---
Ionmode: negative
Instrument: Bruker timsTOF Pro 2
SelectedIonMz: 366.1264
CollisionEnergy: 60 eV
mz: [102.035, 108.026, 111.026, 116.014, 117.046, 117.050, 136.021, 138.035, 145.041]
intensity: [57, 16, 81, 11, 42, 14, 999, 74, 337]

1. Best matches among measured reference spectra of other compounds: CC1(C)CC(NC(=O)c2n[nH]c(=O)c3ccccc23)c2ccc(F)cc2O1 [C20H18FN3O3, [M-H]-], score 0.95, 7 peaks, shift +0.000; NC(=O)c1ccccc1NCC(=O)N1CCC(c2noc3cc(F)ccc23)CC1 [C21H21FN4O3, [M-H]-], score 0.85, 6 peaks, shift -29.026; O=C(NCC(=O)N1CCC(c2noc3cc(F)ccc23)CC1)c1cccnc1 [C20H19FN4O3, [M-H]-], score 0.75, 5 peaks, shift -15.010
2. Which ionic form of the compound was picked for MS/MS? [M-H]-
3. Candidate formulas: C20H18FN3O3 (+1.2 ppm), C17H25ClF3NS (-3.2 ppm), C11H21F4N3O6 (-8.1 ppm), C10H22N7O6P (-8.8 ppm), C19H26ClNO2S (-9.8 ppm); 93 CHNOPSFCl formulas within 10 ppm
4. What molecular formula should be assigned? C20H18FN3O3
5. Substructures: amide, benzene ring, aryl fluoride
6. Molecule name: N-(6-fluoro-2,2-dimethyl-3,4-dihydro-2H-1-benzopyran-4-yl)-4-oxo-3,4-dihydrophthalazine-1-carboxamide
7. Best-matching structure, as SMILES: CC1(C)CC(NC(=O)c2n[nH]c(=O)c3ccccc23)c2cc(F)ccc2O1
